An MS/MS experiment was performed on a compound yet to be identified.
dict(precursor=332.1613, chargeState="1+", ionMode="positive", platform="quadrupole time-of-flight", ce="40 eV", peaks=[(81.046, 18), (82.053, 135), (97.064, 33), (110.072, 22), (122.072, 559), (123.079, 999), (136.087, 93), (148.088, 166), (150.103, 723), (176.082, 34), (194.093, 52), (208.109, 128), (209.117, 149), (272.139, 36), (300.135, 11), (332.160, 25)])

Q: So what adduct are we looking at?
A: [M+H]+
Q: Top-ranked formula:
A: C17H21N3O4
Q: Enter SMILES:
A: COC(=O)C1CCc2nnc(COc3ccc(OC)cc3)n2CC1
